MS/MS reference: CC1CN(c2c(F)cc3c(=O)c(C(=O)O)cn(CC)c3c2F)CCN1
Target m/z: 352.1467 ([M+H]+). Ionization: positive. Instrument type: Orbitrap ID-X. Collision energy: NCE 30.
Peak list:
{265.115, 100}[C14H15F2N2O+]  {308.157, 51}[C16H20F2N3O+]  {251.099, 22}[C13H13F2N2O+]  {288.151, 15}[C16H19FN3O+]  {352.147, 11}[C17H20F2N3O3+]  {44.049, 8}[C2H6N+]  {84.081, 7}[C5H10N+]  {225.084, 5}[C11H11F2N2O+]  {291.131, 5}[C16H17F2N2O+]  {58.065, 4}[C3H8N+]  {237.084, 4}[C12H11F2N2O+]  {309.105, 3}[C15H15F2N2O3+]  {306.142, 2}[C16H18F2N3O+]  {70.065, 2}[C4H8N+]
